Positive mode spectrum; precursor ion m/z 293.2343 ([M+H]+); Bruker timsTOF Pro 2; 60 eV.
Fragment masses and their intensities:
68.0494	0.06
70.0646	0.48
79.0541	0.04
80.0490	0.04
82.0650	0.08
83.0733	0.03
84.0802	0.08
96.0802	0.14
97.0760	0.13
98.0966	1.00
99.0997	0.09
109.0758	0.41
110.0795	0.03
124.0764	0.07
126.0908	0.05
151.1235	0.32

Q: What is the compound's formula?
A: C16H28N4O
Q: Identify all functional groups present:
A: amide; tertiary amine; piperidine; pyrazole
Q: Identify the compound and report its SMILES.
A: Cc1cc(C)n(CC(C)CNC(=O)C2CCCN(C)C2)n1
